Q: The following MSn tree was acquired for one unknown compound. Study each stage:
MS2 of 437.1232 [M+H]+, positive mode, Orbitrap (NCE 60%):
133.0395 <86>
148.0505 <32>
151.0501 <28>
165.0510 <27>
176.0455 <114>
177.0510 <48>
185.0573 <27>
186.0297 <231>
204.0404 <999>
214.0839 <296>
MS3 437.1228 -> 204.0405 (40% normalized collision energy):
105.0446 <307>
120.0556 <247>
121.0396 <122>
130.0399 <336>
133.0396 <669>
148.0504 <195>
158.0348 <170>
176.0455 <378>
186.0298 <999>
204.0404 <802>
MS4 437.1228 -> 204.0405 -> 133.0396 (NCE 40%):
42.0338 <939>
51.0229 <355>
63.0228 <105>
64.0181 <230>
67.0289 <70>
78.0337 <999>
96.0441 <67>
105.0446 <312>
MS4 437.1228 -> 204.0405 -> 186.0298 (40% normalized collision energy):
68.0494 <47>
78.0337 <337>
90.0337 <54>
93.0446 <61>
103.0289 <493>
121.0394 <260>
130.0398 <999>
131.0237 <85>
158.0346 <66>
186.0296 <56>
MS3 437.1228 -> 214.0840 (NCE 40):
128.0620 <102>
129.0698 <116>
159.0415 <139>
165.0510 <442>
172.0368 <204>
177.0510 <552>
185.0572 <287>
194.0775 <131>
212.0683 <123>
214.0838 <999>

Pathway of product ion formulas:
C20H17F4N4O3+ -(C11H11F4N)-> C9H6N3O3+ -(H2O)-> C9H4N3O2+
C20H17F4N4O3+ -(C9H6FN3O3)-> C11H11F3N+
- Formula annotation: C20H16F4N4O3
- Molecular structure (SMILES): Cc1cc(C(=O)N2CCC(F)(c3cccc(C(F)(F)F)c3)C2)nc2[nH]c(=O)[nH]c(=O)c12
